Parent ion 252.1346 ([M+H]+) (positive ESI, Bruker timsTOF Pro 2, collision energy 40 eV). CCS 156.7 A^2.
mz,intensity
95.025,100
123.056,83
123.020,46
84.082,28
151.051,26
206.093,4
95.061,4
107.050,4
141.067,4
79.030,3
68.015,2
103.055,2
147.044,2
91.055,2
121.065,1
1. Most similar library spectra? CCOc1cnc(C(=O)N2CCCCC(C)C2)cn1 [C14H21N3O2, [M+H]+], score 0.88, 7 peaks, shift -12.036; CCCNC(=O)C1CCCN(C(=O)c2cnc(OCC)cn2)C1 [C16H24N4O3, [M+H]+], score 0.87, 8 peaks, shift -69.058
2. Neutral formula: C12H17N3O3
3. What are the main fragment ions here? 151.051 C7H7N2O2+, 123.056 C6H7N2O+, 123.020 C5H3N2O2+, 95.025 C4H3N2O+, 84.082 C5H10N+
4. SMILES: CCOc1cnc(C(=O)N2CCCC2CO)cn1
